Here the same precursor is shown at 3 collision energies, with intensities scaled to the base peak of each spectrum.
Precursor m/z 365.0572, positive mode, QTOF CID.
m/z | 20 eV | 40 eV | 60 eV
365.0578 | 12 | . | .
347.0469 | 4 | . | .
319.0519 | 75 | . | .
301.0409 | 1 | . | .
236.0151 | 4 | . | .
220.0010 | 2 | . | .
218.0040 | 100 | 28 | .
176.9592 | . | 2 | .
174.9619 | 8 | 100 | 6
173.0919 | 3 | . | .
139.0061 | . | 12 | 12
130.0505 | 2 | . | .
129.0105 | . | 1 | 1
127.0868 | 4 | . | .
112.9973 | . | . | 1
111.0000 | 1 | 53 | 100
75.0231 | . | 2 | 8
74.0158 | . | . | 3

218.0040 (C8H9ClNO2S+) is most intense at low collision energy but is overtaken by 111.0000 (C6H4Cl+) at high collision energy.
Which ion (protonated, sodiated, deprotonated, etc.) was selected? [M+H]+
Major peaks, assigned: 319.0519 C12H16ClN2O4S+, 218.0040 C8H9ClNO2S+, 174.9619 C6H4ClO2S+, 111.0000 C6H4Cl+
What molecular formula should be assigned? C13H17ClN2O6S
Canonical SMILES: CN(CC(=O)NCC(C)(O)C(=O)O)S(=O)(=O)c1ccc(Cl)cc1
